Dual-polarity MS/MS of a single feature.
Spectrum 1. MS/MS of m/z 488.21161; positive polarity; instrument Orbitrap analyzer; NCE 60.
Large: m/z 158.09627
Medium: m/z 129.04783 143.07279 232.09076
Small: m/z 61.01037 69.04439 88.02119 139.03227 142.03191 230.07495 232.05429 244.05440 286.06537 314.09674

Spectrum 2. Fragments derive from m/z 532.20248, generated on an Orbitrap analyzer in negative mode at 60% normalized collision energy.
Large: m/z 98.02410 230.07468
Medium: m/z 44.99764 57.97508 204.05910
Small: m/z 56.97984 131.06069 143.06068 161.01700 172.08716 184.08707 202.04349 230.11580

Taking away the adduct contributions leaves 487.2043 from 488.21161 as [M+H]+, 487.2043 from 532.20248 as [M+HCOO]-.
formula	C27H29N5O2S
fragments	from the [M+HCOO]- precursor, 230.07468 C12H12N3S-; 204.05910 C10H10N3S-; 98.02410 C4H4NO2-; 56.97984 C2HS-
smiles	Cc1ccc2[nH]cc(CCNC(=O)CCC(=O)N3CCSc4c3c(C)nn4-c3ccccc3)c2c1
